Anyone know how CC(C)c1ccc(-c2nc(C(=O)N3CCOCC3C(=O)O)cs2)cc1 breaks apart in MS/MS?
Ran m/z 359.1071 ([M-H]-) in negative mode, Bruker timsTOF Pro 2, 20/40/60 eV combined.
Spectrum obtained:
359.107:28[C18H19N2O4S-] 315.117:23[C17H19N2O2S-] 246.059:70 228.085:3 202.070:100[C12H12NS-] 170.028:3
